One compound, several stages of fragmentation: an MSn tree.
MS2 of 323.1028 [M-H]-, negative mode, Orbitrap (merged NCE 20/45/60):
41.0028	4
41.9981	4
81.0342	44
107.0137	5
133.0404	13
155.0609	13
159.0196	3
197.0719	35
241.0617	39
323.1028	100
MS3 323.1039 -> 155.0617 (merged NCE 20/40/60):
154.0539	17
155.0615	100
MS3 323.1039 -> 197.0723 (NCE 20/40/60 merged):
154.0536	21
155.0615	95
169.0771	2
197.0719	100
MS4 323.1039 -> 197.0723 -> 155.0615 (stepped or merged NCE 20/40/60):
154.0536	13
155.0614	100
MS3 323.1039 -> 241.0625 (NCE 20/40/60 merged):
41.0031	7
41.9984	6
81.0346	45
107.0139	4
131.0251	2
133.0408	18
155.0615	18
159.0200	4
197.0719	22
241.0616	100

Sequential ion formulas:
C18H15N2O4- -(C8H8O4)-> C10H7N2-
C18H15N2O4- -(C6H6O3)-> C12H9N2O- -(C2H2O)-> C10H7N2-
C18H15N2O4- -(C5H6O)-> C13H9N2O3-
1. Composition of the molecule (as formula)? C18H16N2O4
2. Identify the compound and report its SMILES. Cc1ccc(C(=O)Nc2ccccc2NC(=O)c2ccc(C)o2)o1
3. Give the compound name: 5-methyl-N-{2-[(5-methyl-2-furoyl)amino]phenyl}-2-furamide
